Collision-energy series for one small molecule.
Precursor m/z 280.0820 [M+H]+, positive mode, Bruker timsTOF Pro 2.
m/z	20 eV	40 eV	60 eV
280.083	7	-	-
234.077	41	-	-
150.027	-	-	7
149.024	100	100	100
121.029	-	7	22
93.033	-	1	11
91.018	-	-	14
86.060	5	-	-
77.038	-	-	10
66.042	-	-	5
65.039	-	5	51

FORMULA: C13H13NO6
NAME: rac-(2R,3S)-3-(1,3-dioxaindane-4-amido)oxolane-2-carboxylic acid
SMILES: O=C(NC1CCOC1C(=O)O)c1cccc2c1OCO2
